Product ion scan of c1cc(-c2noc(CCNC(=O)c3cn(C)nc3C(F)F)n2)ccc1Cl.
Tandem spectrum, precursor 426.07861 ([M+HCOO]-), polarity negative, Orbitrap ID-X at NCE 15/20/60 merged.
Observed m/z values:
strong (>30%): 174.04784	193.01678	380.07317 [C16H13ClF2N5O2-]	44.99774 | medium (5-30%): 41.99810 [CNO-]	56.01367 [C2H2NO-]
